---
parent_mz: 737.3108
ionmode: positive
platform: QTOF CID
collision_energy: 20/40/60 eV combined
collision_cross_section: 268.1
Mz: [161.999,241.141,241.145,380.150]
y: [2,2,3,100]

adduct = [2M+Na]+
formula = C18H20FN5O2
precursor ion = C36H40F2N10NaO4+
groups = amide; pyridine; pyrrolidine; aryl fluoride
smiles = O=C(c1cc(F)cnc1O)N1CC(c2nc(C3CC3)n[nH]2)C(C2CC2)C1
name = 3-[(3R,4R)-3-cyclopropyl-4-(3-cyclopropyl-1H-1,2,4-triazol-5-yl)pyrrolidine-1-carbonyl]-5-fluoropyridin-2-ol
